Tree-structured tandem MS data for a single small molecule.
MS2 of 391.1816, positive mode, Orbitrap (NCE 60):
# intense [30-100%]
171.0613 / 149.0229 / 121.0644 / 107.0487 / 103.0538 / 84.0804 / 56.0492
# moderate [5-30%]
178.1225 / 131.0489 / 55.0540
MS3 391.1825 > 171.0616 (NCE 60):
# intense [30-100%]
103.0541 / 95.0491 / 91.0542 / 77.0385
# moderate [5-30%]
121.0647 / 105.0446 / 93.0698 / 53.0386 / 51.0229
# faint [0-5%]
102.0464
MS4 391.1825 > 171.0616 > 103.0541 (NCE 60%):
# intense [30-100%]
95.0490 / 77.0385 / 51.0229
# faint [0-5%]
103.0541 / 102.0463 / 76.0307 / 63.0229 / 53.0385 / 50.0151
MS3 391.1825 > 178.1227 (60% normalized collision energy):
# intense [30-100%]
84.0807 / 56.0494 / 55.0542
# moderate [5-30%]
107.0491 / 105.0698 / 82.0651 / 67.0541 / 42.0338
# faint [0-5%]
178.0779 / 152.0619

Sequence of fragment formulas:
C21H25F2N2O3+ -(C12H16N2O2)-> C9H9F2O+ -(CH2F2O)-> C8H7+
C21H25F2N2O3+ -(C10H9F2NO2)-> C11H16NO+
Adduct	[M+H]+
Formula	C21H24F2N2O3
Smiles	CC(NC(=O)N1CCC(c2ccc(O)cc2)CC1)c1cccc(OC(F)F)c1
